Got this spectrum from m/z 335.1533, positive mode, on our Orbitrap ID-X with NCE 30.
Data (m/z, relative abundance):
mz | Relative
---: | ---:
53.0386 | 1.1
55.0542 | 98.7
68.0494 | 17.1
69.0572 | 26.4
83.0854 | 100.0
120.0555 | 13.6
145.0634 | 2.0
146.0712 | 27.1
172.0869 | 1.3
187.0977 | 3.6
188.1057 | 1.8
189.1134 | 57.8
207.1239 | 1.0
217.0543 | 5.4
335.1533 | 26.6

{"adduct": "[M+H]+", "formula": "C16H22N4O2S", "smiles": "C1(CS(=O)(=O)N2CCN(c3cc(C#N)ccn3)CC2)CCCC1"}
